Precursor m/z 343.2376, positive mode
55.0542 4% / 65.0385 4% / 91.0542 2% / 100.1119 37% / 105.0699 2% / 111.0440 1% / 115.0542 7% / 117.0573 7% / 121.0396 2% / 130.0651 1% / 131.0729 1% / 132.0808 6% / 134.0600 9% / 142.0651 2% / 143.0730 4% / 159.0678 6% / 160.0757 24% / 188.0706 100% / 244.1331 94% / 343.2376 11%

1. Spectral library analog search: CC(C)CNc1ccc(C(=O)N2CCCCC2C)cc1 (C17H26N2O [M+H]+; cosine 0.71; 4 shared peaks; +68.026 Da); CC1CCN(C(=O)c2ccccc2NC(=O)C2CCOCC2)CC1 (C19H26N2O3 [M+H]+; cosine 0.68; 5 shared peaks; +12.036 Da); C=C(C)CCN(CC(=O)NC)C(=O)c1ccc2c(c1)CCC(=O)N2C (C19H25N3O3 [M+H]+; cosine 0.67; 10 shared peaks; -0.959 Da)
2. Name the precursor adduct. [M+H]+
3. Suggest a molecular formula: C21H30N2O2
4. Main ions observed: 244.1331 C15H18NO2+, 188.0706 C11H10NO2+, 160.0757 C10H10NO+, 159.0678 C10H9NO+, 143.0730 C10H9N+, 132.0808 C9H10N+, 100.1119 C6H14N+, 65.0385 C5H5+
5. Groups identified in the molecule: tertiary amine; benzene ring; pyridine; piperidine
6. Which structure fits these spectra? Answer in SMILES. Cc1[nH]c2ccc(OCC(C)C)cc2c(=O)c1CN1CCC(C)CC1
7. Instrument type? Orbitrap ID-X, MSn scans merged into one pseudo-MS2
8. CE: merged NCE 20/30/40/60
